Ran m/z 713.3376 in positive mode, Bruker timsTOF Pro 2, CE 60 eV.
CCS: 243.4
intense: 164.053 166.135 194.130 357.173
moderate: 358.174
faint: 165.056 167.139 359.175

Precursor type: [2M+H]+. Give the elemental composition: C19H21FN4O2. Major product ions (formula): 357.173 C19H22FN4O2+. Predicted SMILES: Cn1cc(CC2CCN(C(=O)C3CC(=O)Nc4cc(F)ccc43)C2)cn1.
